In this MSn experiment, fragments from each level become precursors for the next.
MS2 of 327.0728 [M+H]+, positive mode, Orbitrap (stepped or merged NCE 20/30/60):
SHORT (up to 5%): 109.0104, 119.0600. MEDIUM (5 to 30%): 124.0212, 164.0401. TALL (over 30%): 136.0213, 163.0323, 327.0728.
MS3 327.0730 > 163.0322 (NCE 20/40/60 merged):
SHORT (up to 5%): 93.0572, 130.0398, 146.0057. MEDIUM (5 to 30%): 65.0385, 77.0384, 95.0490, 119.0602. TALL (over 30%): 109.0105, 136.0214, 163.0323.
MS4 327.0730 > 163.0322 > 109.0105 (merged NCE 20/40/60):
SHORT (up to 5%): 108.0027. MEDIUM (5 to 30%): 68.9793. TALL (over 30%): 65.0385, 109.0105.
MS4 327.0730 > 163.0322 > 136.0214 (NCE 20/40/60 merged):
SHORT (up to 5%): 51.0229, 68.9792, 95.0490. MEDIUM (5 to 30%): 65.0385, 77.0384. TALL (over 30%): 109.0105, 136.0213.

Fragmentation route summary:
C16H15N4S2+ -(C8H8N2S)-> C8H7N2S+ -(C2H2N2)-> C6H5S+
C16H15N4S2+ -(C8H8N2S)-> C8H7N2S+ -(CHN)-> C7H6NS+
FORMULA: C16H14N4S2
SMILES: c1ccc2c(c1)N=C(NNC1=Nc3ccccc3SC1)CS2
